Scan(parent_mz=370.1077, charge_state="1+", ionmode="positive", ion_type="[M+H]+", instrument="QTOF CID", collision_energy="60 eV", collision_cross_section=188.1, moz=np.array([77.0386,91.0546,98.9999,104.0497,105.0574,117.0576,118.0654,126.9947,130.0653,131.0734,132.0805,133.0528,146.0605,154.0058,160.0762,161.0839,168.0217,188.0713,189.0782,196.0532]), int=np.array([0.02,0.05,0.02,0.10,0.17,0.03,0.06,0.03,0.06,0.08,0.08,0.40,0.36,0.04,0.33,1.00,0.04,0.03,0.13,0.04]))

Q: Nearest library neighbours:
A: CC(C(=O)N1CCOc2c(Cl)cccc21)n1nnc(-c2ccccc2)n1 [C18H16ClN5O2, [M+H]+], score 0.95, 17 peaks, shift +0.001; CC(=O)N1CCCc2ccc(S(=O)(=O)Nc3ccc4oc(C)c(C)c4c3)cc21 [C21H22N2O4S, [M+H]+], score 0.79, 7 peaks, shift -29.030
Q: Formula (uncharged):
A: C18H16ClN5O2
Q: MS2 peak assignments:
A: 196.0532 C10H11ClNO+, 168.0217 C8H7ClNO+, 160.0762 C10H10NO+, 146.0605 C9H8NO+, 118.0654 C8H8N+, 105.0574 C7H7N+, 104.0497 C7H6N+, 91.0546 C7H7+
Q: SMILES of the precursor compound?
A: CC(C(=O)N1CCOc2ccc(Cl)cc21)n1nnc(-c2ccccc2)n1
